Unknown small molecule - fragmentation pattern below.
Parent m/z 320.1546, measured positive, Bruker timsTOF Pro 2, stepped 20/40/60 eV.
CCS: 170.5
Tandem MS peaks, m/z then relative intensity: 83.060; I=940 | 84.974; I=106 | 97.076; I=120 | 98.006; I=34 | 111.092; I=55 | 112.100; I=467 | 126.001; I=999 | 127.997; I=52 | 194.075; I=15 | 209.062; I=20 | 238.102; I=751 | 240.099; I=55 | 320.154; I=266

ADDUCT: [M+H]+
NEUTRAL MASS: 319.1467
PRECURSOR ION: C15H22N5OS+
FRAGMENTS: 238.102 C11H16N3OS+; 126.001 C5H4NOS+; 112.100 C6H12N2+; 97.076 C5H9N2+; 83.060 C4H7N2+
FORMULA: C15H21N5OS
RDBE: 8
GROUPS: amide; tertiary amine; piperazine; imidazole
SMILES: C(=O)(c1csnc1C)N1CCN(CC)C(c2nccn2C)C1
